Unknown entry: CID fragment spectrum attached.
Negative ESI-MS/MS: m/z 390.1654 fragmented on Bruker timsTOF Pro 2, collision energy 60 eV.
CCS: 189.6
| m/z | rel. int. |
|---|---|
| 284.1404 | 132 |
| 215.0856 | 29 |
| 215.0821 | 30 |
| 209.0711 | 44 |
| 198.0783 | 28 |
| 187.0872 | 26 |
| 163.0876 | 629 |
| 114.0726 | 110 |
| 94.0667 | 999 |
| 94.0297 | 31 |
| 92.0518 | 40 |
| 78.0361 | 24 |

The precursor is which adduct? [M+HCOO]-. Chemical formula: C16H22F3N3O2. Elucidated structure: CCC(CNC(=O)c1cncc(N2CCOCC2)c1)CC(F)(F)F.
